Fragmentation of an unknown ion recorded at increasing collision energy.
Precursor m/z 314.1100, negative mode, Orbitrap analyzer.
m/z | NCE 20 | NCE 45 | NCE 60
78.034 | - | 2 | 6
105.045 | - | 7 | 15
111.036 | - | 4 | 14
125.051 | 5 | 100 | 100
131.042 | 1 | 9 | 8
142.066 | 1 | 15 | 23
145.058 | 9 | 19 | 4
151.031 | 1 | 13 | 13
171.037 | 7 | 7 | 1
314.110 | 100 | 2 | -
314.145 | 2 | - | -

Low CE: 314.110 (C17H14F2N3O-) most intense. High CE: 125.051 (C6H6FN2-) most intense.
Question: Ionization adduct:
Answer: [M-H]-
Question: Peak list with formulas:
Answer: 145.058 C6H7F2N2-; 142.066 C10H8N-; 125.051 C6H6FN2-; 111.036 C5H4FN2-; 105.045 C6H5N2-
Question: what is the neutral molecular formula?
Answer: C17H15F2N3O
Question: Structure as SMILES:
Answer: Cc1cc(C(F)F)nn1CC(=O)Nc1cccc2ccccc12
